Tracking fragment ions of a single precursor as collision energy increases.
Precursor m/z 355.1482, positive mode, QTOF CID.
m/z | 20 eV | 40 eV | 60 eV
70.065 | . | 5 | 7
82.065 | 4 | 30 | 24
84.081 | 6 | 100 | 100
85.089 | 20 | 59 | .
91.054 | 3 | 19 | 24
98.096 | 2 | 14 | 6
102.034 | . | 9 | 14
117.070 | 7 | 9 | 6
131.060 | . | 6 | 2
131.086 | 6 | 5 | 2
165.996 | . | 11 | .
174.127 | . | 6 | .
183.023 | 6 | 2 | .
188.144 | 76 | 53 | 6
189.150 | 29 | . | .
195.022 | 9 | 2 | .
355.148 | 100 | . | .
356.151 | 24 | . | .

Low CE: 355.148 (C20H23N2O2S+) most intense. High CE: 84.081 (C5H10N+) most intense.
adduct: [M+H]+
fragments: 188.144 C13H18N+, 165.996 C7H4NO2S+, 102.034 C7H4N+, 98.096 C6H12N+, 91.054 C7H7+, 85.089 C5H11N+, 84.081 C5H10N+, 82.065 C5H8N+
formula: C20H22N2O2S
smiles: N#Cc1ccccc1S(=O)(=O)N1CCC(CCc2ccccc2)CC1
